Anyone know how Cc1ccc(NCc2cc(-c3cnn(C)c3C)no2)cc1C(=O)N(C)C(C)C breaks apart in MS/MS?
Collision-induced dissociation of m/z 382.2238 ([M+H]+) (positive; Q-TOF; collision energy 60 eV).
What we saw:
BEGIN PEAKS
177.100 (54)
146.061 (93) = C9H8NO+
134.071 (42) = C7H8N3+
122.072 (42) = C6H8N3+
121.077 (51)
120.081 (51) = C8H10N+
118.065 (100) = C8H8N+
91.055 (43) = C7H7+
END PEAKS
Collision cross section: 191.9
